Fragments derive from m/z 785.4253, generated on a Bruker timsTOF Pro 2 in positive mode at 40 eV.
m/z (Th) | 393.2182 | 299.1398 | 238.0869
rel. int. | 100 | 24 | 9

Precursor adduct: [2M+H]+. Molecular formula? C24H28N2O3. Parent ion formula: C48H57N4O6+. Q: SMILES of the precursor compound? Cc1ccc(C(=O)N2CCOC3(CCCCC3)C2)cc1NC(=O)c1ccccc1.
